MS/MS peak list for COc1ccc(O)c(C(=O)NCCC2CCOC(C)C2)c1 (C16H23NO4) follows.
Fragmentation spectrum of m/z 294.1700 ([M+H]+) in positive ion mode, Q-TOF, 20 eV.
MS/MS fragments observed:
BEGIN PEAKS
109.101 ... 2 [C8H13+]
126.129 ... 4 [C8H16N+]
127.113 ... 4 [C8H15O+]
144.139 ... 53 [C8H18NO+]
151.039 ... 100 [C8H7O3+]
168.066 ... 4 [C8H10NO3+]
180.066 ... 4 [C9H10NO3+]
276.160 ... 3 [C16H22NO3+]
294.171 ... 27 [C16H24NO4+]
END PEAKS
Collision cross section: 173.5
